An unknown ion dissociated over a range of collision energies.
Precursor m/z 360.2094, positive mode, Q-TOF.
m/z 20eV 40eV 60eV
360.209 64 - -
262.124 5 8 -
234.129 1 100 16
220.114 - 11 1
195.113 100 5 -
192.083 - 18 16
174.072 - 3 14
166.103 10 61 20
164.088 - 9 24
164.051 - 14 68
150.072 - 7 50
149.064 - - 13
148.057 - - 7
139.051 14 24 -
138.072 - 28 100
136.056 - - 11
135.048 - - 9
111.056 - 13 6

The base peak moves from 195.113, C10H15N2O2+, at the lowest energy to 138.072, C8H9FN+, at the highest.
adduct: [M+H]+
fragments: 234.129 C14H17FNO+, 220.114 C13H15FNO+, 195.113 C10H15N2O2+, 192.083 C11H11FNO+, 174.072 C11H9FN+, 166.103 C10H13FN+, 164.088 C10H11FN+, 164.051 C9H7FNO+
formula: C20H26FN3O2
smiles: Cc1ccc(F)c2c1N(C(=O)CCCc1nc(C(C)(C)C)no1)CCC2
